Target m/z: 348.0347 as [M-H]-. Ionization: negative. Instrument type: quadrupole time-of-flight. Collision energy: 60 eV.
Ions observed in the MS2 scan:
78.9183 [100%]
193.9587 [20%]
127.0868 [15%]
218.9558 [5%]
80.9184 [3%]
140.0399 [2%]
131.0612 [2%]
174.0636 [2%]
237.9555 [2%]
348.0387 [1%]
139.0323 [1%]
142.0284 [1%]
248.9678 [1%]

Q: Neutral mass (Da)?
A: 349.0426
Q: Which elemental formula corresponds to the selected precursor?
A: C15H15BrN3O2-
Q: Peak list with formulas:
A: 218.9558 C9H4BrN2-, 127.0868 C6H11N2O-, 78.9183 Br-
Q: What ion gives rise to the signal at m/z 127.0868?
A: C6H11N2O-
Q: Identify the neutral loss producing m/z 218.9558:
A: C6H11NO2
Q: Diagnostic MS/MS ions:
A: 78.9183 = bromide
Q: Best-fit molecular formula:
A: C15H16BrN3O2
Q: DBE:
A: 9
Q: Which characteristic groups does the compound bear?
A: amide, benzene ring, indole, piperidine, aryl bromide
Q: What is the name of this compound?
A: 1-(5-bromo-1H-indole-3-carbonyl)piperidine-4-carboxamide
Q: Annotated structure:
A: c1cc2[nH]cc(C(=O)N3CCC(C(N)=O)CC3)c2cc1Br
